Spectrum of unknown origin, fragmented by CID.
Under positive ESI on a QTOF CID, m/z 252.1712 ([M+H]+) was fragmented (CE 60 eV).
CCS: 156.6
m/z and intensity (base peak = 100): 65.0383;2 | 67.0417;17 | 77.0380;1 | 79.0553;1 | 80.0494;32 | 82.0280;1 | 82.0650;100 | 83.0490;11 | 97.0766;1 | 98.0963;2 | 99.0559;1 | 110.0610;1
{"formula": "C13H21N3O2", "smiles": "C1CC(Cc2nc(C3CCOCC3)no2)CCN1"}
